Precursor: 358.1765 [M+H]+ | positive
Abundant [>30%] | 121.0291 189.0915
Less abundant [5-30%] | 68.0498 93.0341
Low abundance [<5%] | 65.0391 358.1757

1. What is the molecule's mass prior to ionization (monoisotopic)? 357.1689
2. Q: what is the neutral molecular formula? C19H23N3O4
3. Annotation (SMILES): Cc1nnc(C2CC(O)CN2C(=O)c2ccc(OC3CCCC3)cc2)o1
4. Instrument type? Bruker timsTOF Pro 2
5. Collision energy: stepped 20/40/60 eV
6. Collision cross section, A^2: 192.8
